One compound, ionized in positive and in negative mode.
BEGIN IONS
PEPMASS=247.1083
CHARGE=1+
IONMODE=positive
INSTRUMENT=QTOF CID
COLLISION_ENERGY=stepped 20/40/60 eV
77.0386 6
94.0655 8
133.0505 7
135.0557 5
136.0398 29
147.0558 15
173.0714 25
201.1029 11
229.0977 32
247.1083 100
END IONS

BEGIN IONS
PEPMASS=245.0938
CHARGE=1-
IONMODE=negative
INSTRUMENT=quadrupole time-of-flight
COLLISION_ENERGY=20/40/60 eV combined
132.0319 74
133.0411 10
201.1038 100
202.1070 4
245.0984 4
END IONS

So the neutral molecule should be 246.1010 from 247.1083 as [M+H]+; 246.1011 from 245.0938 as [M-H]-.
Formula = C13H14N2O3
Fragments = from the [M+H]+ precursor, 229.0977 C13H13N2O2+, 201.1029 C12H13N2O+, 173.0714 C10H9N2O+, 147.0558 C8H7N2O+, 94.0655 C6H8N+
Smiles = O=C(O)C1CCCN(c2nc3ccccc3o2)C1
